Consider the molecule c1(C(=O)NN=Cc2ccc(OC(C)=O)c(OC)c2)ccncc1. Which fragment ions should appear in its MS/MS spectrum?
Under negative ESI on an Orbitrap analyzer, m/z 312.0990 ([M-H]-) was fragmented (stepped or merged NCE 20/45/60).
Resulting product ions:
41.998 14 CNO-
103.030 13 C6H3N2-
121.040 4 C6H5N2O-
133.016 32
134.024 25
148.040 21 C8H6NO2-
198.055 4
226.051 23
227.059 5
241.074 9
284.092 9
312.098 100 C16H14N3O4-
